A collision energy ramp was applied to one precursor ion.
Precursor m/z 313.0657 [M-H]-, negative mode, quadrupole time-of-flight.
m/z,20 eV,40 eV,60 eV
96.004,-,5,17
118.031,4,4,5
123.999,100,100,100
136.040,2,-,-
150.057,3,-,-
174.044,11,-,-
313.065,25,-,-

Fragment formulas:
174.044 C9H6N2O2-; 123.999 C6H4OS-; 96.004 C5H4S-
Which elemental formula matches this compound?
C16H14N2O3S
Structure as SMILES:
COc1ccccc1-c1nnc(CSc2ccccc2O)o1
